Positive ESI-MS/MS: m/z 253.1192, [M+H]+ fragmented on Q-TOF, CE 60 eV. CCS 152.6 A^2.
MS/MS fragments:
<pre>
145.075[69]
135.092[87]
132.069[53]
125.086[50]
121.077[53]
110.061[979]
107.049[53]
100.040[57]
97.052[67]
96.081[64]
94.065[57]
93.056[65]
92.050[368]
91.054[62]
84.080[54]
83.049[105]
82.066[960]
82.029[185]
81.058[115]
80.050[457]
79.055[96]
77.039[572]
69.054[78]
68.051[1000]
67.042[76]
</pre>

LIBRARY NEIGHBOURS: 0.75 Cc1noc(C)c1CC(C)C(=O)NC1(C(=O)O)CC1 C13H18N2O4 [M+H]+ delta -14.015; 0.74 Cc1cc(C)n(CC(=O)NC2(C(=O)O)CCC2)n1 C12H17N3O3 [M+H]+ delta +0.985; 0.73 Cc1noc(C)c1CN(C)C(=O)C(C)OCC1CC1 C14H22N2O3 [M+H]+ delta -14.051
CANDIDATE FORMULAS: C12H22ClFS (+1.8 ppm), C10H21O5P (-2.9 ppm), C12H16N2O4 (+3.6 ppm); 15 CHNOPSFCl formulas within 10 ppm
FORMULA: C12H16N2O4
GROUPS: carboxylic acid; amide
SMILES: Cc1noc(C)c1CCC(=O)NC1(C(=O)O)CC1
NAME: 1-[3-(3,5-dimethyl-1,2-oxazol-4-yl)propanamido]cyclopropane-1-carboxylic acid
